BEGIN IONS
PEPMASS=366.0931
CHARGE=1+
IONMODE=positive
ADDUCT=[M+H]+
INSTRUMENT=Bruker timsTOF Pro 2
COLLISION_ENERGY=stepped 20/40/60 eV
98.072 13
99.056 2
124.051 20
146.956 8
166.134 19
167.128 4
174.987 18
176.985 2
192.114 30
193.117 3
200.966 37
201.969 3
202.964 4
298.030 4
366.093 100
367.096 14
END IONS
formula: C15H20BrN5O
groups: amide, pyrazole, aryl bromide
smiles: CCc1n[nH]c(C(=O)Nc2cc(C3CCCC3)nn2C)c1Br
